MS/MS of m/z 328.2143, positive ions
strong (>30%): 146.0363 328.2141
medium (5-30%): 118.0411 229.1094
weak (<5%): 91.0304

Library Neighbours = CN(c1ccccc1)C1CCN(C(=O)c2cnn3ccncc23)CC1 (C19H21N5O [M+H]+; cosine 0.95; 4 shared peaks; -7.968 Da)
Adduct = [M+H]+
Candidate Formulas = C18H25N5O (+3.4 ppm), C14H31ClFN3O2 (-5.7 ppm), C17H29NO5 (+7.5 ppm); 15 CHNOPSFCl formulas within 10 ppm
Formula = C18H25N5O
Fragments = 229.1094 C12H13N4O+, 146.0363 C7H4N3O+, 118.0411 C6H4N3+
Groups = amide, tertiary amine, piperidine, pyrrolidine, pyrazole, pyrimidine
Smiles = CC1CCC(C)N1C1CCCN(C(=O)c2cnn3cccnc23)C1
Instrument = Bruker timsTOF Pro 2
Collision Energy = 20/40/60 eV combined
Ccs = 176.0
